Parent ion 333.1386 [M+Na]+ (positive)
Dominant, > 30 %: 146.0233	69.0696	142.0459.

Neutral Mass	310.1493
Formula	C16H20F2N2O2
Instrument	Orbitrap ID-X
Collision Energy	NCE 60
